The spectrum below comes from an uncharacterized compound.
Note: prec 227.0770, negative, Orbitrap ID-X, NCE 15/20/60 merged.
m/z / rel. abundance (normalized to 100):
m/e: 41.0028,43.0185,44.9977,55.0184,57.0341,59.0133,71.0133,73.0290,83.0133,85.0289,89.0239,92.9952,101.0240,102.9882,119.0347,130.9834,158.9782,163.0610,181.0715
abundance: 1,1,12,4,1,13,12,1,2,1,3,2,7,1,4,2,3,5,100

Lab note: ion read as [M+HCOO]-, so M = 227.0770 - 44.9982 = 182.0788 Da.
Within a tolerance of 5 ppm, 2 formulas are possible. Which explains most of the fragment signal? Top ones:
C6H14O6 -1.3 ppm, 66%
C5H9F3N4 +4.8 ppm, 10%
Assigning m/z 163.0610 as C6H11O5- works for C6H14O6; the same peak has no subformula in C5H9F3N4.
Most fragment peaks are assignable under C6H14O6, so it is kept (-1.3 ppm, RDBE 0).
Main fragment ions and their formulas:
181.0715 C6H13O6-, loss of formic acid from the adduct (CH2O2)
163.0610 C6H11O5-, loss of CH4O3
119.0347 C4H7O4-, loss of C3H8O4
101.0240 C4H5O3-, loss of C3H10O5
71.0133 C3H3O2-, loss of C4H12O6
59.0133 C2H3O2-, loss of C5H12O6
55.0184 C3H3O-, loss of C4H12O7
Structure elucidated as OCC(O)C(O)C(O)C(O)CO; its formula is C6H14O6.
